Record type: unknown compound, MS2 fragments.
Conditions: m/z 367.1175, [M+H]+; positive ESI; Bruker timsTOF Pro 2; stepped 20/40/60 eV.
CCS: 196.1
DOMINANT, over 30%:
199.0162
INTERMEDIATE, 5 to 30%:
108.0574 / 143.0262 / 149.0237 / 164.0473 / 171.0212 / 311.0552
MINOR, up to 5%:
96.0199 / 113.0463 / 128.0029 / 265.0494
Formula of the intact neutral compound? C16H19ClN4O4
Structure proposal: COc1ccc(C(NC(=O)c2ncn(C(C)(C)C)n2)C(=O)O)cc1Cl
Putative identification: 2-[(1-tert-butyl-1H-1,2,4-triazol-3-yl)formamido]-2-(3-chloro-4-methoxyphenyl)acetic acid
